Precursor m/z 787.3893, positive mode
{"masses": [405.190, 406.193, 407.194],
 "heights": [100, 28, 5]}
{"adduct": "[2M+Na]+", "formula": "C21H26N4O3", "instrument": "Bruker timsTOF Pro 2", "collision_energy": "20 eV", "ccs": "274.8"}
